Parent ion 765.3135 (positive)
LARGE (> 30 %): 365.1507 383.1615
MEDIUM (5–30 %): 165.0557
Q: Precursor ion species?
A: [2M+H]+
Q: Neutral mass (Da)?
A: 382.1529
Q: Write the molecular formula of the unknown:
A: C21H22N2O5
Q: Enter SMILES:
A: O=C(NCc1ccc(OC)c(C(=O)O)c1)C1CCN(c2ccc(C)cc2)C1=O
Q: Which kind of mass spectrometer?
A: Bruker timsTOF Pro 2
Q: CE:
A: stepped 20/40/60 eV
Q: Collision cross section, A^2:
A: 264.4
